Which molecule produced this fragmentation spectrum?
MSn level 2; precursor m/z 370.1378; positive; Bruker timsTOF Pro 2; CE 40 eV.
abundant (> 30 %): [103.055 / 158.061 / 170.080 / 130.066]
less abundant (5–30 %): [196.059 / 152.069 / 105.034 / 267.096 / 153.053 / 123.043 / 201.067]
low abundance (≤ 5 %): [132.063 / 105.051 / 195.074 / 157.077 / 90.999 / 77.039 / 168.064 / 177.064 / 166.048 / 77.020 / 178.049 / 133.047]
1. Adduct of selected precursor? [M+H]+
2. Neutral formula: C17H18F3N3O3
3. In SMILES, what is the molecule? O=C(NCc1coc(-c2ccccc2)n1)N1CC(CO)C(C(F)(F)F)C1
